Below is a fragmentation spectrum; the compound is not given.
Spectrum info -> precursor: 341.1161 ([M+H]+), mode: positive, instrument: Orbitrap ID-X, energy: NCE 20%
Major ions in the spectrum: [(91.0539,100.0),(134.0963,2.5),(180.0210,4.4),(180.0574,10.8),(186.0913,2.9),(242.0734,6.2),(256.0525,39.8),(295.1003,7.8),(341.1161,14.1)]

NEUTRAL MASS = 340.1091
PRECURSOR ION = C18H18ClN4O+
FRAGMENTS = 91.0539 C7H7+
DIAGNOSTIC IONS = 91.0539 = benzyl/tropylium
FORMULA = C18H17ClN4O
SMILES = CCN(Cc1ccccc1)C(=O)c1cn(-c2ccccc2Cl)nn1
NAME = N-benzyl-1-(2-chlorophenyl)-N-ethyl-1H-1,2,3-triazole-4-carboxamide
